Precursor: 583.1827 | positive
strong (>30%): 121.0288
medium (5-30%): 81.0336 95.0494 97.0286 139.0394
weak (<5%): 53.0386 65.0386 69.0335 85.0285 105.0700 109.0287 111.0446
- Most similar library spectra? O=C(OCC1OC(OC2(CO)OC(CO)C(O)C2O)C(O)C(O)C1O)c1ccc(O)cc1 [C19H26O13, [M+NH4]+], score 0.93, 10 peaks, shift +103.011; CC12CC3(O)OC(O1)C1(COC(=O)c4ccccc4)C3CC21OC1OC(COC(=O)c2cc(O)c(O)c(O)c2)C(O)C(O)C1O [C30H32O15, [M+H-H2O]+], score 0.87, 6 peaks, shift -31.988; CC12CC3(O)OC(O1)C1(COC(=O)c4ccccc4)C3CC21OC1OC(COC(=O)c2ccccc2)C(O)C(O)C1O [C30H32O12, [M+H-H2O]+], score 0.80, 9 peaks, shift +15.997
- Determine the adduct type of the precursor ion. [M+H-H2O]+
- Formula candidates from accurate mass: C17H38Cl2N8O9S (+0.1 ppm), C33H31ClFN4O2P (+0.4 ppm), C24H31ClF6N6OS (-2.1 ppm), C30H32O13 (+2.8 ppm), C24H39ClFN2O8PS (+3.8 ppm); 421 CHNOPSFCl formulas within 5 ppm
- Top-ranked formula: C30H32O13
- Give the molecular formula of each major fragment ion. 139.0394 C7H7O3+, 121.0288 C7H5O2+, 81.0336 C5H5O+
- The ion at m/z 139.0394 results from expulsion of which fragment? C23H24O9
- Compound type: Prenol lipids
- NP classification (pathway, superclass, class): Terpenoids / Monoterpenoids / Pinane monoterpenoids
- In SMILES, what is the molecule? CC12CC3(O)OC(O1)C1(COC(=O)c4ccccc4)C3CC21OC1OC(COC(=O)c2ccc(O)cc2)C(O)C(O)C1O
- Compound: mudanpioside C
- Taxonomic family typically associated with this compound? Paeoniaceae
- Instrument: Orbitrap ID-X
- CE: 60% (normalized)
